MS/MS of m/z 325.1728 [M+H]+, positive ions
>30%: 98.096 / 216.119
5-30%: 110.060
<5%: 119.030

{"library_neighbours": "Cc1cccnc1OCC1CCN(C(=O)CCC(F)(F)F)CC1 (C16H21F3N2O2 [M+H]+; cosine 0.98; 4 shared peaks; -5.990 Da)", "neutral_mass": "324.1649", "candidate_formulas": "C10H22F2N8S (-0.3 ppm), C17H22F2N2O2 (+1.8 ppm), C9H21FN8O4 (-4.5 ppm); 15 CHNOPSFCl formulas within 5 ppm", "formula": "C17H22F2N2O2", "fragments": "216.119 C11H16F2NO+; 110.060 C6H8NO+; 98.096 C6H12N+", "smiles": "Cc1cnccc1OCC1CCN(C(=O)C2CC(F)(F)C2)CC1", "instrument": "Orbitrap ID-X", "collision_energy": "NCE 30%"}
